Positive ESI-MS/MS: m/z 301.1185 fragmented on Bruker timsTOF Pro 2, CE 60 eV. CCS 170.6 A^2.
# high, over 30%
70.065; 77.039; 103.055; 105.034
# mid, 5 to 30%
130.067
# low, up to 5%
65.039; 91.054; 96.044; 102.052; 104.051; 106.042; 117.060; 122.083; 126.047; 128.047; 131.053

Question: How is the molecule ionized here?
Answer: [M+H]+
Question: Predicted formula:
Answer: C16H16N2O4
Question: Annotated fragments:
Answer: 130.067 C9H8N+; 96.044 C5H6NO+; 77.039 C6H5+; 70.065 C4H8N+
Question: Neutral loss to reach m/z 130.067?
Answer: C7H9NO4
Question: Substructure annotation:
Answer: carboxylic acid; amide; benzene ring; pyrrolidine
Question: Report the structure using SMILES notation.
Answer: O=C(O)C1CCCN1C(=O)Cc1cc(-c2ccccc2)on1
